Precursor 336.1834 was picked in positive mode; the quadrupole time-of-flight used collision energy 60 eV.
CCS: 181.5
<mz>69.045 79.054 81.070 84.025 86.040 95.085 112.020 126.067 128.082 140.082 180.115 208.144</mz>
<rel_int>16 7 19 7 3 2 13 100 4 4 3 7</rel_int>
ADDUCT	[M+H]+
CANDIDATE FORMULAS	C16H22FN5O2 (+1.1 ppm), C14H27FN3O3P (-3.8 ppm), C16H31ClNO2P (-5.9 ppm); 26 CHNOPSFCl formulas within 10 ppm
FORMULA	C16H22FN5O2
FRAGMENTS	126.067 C5H8N3O+, 112.020 C5H3FNO+, 81.070 C6H9+
SMILES	Cn1nc(CC2CCCCC2NC(=O)c2cc(F)c[nH]2)n(C)c1=O
